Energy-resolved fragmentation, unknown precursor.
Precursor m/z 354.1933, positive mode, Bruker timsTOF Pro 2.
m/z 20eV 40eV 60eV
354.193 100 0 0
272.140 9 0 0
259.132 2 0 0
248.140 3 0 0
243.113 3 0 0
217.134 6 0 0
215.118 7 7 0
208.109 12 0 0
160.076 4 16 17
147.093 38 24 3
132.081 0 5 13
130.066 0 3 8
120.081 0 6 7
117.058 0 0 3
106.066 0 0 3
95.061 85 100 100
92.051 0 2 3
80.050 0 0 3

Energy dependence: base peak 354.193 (C19H24N5O2+) at low CE -> 95.061 (C5H7N2+) at high CE.
Question: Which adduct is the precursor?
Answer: [M+H]+
Question: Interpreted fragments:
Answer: 208.109 C10H14N3O2+; 160.076 C10H10NO+; 147.093 C9H11N2+; 132.081 C9H10N+; 95.061 C5H7N2+
Question: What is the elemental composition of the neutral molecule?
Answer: C19H23N5O2
Question: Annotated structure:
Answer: c1cnccc1C1C(C(=O)NCc2cnn(C)c2)CCC(=O)N1C1CC1
